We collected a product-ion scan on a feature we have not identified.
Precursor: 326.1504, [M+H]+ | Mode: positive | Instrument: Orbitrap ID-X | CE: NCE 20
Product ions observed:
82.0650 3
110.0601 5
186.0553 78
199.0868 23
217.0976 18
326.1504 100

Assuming [M+H]+, subtracting the adduct gives 326.1504 - 1.0073 = 325.1431 Da for the neutral.
Even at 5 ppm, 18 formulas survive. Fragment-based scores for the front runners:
C10H21ClFN7O2 +0.6 ppm, 100%
C9H21FN7O3P +1.1 ppm, 100%
C18H19N3O3 +1.5 ppm, 100%
C12H20N7O2P +4.7 ppm, 100%
Rather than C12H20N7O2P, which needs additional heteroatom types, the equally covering C18H19N3O3 is selected (+1.5 ppm, RDBE 11).
Going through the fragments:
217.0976 C12H13N2O2+, loss of C6H7NO
199.0868 C12H11N2O+, loss of C6H9NO2
186.0553 C11H8NO2+, loss of C7H12N2O
110.0601 C6H8NO+, loss of C12H12N2O2
Fragment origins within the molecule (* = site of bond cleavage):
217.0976 *N(C)C(=O)c1ccc2c(C)cc(=O)[nH]c2c1
186.0553 *C(=O)c1ccc2c(C)cc(=O)[nH]c2c1
110.0601 *Cc1conc1CC
The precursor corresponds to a C18H19N3O3 species with structure C(=O)(c1ccc2c(C)cc(=O)[nH]c2c1)N(C)Cc1conc1CC.
